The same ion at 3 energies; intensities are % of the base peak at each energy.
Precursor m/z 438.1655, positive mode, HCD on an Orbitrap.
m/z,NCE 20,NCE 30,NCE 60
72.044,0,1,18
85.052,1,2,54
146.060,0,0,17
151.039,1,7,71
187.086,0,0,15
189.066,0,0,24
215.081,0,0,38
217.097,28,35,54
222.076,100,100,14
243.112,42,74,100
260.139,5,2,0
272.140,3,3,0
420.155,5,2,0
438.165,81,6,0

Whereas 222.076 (C11H12NO4+) is the most intense fragment under gentle conditions, 243.112 (C14H15N2O2+) prevails under harsh ones.
1. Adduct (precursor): [M+H]+
2. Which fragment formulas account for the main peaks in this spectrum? 243.112 C14H15N2O2+, 222.076 C11H12NO4+, 217.097 C12H13N2O2+, 215.081 C12H11N2O2+, 189.066 C10H9N2O2+, 187.086 C11H11N2O+, 151.039 C8H7O3+, 146.060 C9H8NO+
3. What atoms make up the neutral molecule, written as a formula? C23H23N3O6
4. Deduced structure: CCOc1ccc(-c2ccc(=O)n(CCNC(=O)COc3ccc4c(c3)OCO4)n2)cc1
